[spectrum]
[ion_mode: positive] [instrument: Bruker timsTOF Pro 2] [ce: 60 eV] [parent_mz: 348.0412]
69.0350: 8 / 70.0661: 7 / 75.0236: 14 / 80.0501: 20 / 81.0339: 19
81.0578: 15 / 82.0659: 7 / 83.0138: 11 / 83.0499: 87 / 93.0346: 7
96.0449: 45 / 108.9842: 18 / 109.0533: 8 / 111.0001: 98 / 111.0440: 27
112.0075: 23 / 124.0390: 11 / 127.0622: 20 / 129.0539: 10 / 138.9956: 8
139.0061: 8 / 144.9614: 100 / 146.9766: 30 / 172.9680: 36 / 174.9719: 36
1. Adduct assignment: [M+H]+
2. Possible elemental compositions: C14H5N9OS (+0.4 ppm), C14H15Cl2NO5 (+3.4 ppm), C13H10ClN7OS (-4.8 ppm); 111 CHNOPSFCl formulas within 10 ppm
3. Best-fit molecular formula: C14H15Cl2NO5
4. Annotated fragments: 144.9614 C6H3Cl2+; 111.0001 C6H4Cl+; 83.0499 C5H7O+
5. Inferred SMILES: O=C(O)CC1(NC(=O)COc2ccc(Cl)cc2Cl)CCOC1
6. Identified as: 2-{3-[2-(2,4-dichlorophenoxy)acetamido]oxolan-3-yl}acetic acid
